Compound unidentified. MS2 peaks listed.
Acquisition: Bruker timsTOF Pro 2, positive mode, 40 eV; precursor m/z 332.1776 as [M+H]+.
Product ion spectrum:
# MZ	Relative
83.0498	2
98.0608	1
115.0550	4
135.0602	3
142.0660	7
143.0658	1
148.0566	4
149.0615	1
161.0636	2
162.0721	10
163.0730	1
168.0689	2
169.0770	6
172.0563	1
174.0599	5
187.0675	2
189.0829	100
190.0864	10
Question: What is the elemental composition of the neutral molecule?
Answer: C18H22FN3O2
Question: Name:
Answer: 1-(ethoxymethyl)-N-[(1S)-1-[3-fluoro-4-(1H-pyrazol-1-yl)phenyl]ethyl]cyclopropane-1-carboxamide
Question: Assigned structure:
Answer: CCOCC1(C(=O)NC(C)c2ccc(-n3cccn3)c(F)c2)CC1
